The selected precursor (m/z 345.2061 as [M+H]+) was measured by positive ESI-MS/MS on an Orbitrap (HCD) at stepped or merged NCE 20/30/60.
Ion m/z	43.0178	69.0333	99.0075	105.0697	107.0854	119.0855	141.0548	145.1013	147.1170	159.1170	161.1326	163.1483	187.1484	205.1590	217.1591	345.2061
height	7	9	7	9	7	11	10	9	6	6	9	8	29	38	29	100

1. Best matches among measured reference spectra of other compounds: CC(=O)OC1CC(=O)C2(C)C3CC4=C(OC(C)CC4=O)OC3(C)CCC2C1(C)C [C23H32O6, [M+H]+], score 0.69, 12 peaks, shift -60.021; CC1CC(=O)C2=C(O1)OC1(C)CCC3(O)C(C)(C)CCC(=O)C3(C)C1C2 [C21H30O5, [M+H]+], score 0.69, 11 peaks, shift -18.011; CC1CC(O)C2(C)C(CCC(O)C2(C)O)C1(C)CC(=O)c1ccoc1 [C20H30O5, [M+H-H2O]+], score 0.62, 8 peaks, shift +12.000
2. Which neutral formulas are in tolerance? C21H28O4 (+0.2 ppm), C19H30F2OS (+0.8 ppm), C16H28F4O3 (+4.0 ppm); 17 CHNOPSFCl formulas within 5 ppm
3. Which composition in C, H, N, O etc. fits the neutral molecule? C21H28O4
4. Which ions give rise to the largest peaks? 217.1591 C15H21O+; 205.1590 C14H21O+; 187.1484 C14H19+; 161.1326 C12H17+; 145.1013 C11H13+; 141.0548 C7H9O3+; 119.0855 C9H11+; 105.0697 C8H9+
5. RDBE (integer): 8
6. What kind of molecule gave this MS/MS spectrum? Naphthopyrans
7. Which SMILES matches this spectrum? CC1CC(=O)C2=C(O1)OC1(C)CCC3C(C)(C)C=CC(=O)C3(C)C1C2
